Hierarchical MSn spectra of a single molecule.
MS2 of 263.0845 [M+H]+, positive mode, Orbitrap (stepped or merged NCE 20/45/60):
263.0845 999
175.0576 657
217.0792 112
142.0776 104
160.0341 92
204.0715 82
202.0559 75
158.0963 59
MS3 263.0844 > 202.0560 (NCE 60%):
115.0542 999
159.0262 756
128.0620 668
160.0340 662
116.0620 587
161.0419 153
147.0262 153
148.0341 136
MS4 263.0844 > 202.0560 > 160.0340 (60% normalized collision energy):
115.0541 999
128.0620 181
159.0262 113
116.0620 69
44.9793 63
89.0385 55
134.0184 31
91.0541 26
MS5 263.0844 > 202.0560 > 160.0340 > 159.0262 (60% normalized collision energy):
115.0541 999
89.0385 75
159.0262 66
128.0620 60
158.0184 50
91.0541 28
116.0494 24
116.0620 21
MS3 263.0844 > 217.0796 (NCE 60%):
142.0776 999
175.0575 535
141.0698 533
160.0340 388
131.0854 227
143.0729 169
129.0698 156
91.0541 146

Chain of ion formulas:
C13H15N2O2S+ -(C2H5O2)-> C11H10N2S+ -(CH2N2)-> C10H8S+ -(H)-> C10H7S+
C13H15N2O2S+ -(CH2O2)-> C12H13N2S+
Formula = C13H14N2O2S
Smiles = Cc1ccc(-c2nc(N)sc2CC(=O)O)cc1C
